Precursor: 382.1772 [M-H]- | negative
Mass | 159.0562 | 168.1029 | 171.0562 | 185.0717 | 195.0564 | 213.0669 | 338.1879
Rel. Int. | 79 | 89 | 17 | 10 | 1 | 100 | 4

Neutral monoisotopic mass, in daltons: 383.1845. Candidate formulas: C21H25N3O4 (-0.1 ppm), C15H30ClN3O6 (+5.6 ppm), C13H30ClN7O2S (-6.6 ppm); 67 CHNOPSFCl formulas within 10 ppm. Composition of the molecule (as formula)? C21H25N3O4. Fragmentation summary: 213.0669 C12H9N2O2-; 168.1029 C9H14NO2-; 159.0562 C9H7N2O-. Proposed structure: O=C(O)C1CC2CCCCC2N1C(=O)CCCc1nc2ccccc2c(=O)[nH]1. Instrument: Bruker timsTOF Pro 2. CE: 40 eV. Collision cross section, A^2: 193.0.
